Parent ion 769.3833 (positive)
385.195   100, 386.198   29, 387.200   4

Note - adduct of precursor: [2M+H]+
What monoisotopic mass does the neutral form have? 384.1874
Write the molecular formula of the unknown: C20H22F2N6
Instrument: Bruker timsTOF Pro 2
Energy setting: 20 eV
CCS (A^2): 273.0
